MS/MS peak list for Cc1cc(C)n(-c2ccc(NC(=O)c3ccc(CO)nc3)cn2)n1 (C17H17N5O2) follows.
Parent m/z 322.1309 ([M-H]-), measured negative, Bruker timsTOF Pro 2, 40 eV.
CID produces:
78.036 34 C5H4N-
95.062 6 C5H7N2-
106.030 3 C6H4NO-
108.046 78 C6H6NO-
158.072 3 C9H8N3-
169.040 4
170.048 3
172.051 20
172.074 3
187.099 12 C10H11N4-
213.079 100 C11H9N4O-
251.094 5
290.105 3 C16H12N5O-
292.121 70 C16H14N5O-
322.132 32 C17H16N5O2-
Collision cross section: 185.7
